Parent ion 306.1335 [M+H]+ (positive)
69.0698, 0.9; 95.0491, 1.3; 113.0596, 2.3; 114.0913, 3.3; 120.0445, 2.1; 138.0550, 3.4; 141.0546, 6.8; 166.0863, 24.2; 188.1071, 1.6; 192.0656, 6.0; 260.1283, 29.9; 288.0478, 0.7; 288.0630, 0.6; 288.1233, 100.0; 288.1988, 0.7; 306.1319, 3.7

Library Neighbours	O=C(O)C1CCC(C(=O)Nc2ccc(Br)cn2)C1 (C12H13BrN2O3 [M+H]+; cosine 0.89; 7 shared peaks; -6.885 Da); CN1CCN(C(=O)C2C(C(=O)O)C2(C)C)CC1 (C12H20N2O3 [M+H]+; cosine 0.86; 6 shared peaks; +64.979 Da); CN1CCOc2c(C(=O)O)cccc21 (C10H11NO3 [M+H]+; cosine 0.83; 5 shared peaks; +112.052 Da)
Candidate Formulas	C16H19NO5 (-0.3 ppm), C10H20N5O4P (+3.1 ppm), C9H22ClF2N5S (+3.2 ppm), C11H22F3NO3S (-3.4 ppm); 17 CHNOPSFCl formulas within 5 ppm
Formula	C16H19NO5
Precursor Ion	C16H20NO5+
Smiles	CCOC(=O)c1ccc(NC(=O)C2CCC(C(=O)O)C2)cc1
Instrument	Orbitrap ID-X
Collision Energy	20% (normalized)
